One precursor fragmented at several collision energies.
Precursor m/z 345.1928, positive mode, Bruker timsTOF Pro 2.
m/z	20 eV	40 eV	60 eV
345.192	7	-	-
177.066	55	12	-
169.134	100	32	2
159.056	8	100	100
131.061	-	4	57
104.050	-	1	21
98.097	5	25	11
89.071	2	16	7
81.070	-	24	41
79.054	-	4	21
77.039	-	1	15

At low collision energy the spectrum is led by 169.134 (C9H17N2O+); at high energy, 159.056 (C9H7N2O+) takes over.
Adduct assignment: [M+H]+. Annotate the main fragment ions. 177.066 C9H9N2O2+; 169.134 C9H17N2O+; 159.056 C9H7N2O+; 131.061 C8H7N2+; 104.050 C7H6N+; 98.097 C6H12N+; 89.071 C3H9N2O+; 81.070 C6H9+. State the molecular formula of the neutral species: C18H24N4O3. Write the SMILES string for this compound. CCNC(=O)NC1CCC(OC(=O)c2cn3ccc(C)cc3n2)CC1.
